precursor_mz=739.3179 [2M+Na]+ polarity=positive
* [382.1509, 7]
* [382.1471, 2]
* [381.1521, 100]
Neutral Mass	358.1641
Formula	C18H22N4O4
Instrument	Bruker timsTOF Pro 2
Collision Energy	20 eV
Ccs	269.8
